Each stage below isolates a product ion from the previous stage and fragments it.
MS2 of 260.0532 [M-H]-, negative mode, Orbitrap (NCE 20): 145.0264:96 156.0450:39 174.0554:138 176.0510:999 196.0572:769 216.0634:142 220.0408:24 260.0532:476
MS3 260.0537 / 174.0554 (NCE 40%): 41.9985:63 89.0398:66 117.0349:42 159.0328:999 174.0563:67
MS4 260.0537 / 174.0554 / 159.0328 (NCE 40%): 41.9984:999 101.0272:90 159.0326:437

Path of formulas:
C11H9F3NO3-, minus CHF3O gives C10H8NO2-, minus CH3 gives C9H5NO2-
{"formula": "C11H10F3NO3", "smiles": "C(C(=O)O)N(C)C(=O)c1cccc(C(F)(F)F)c1"}
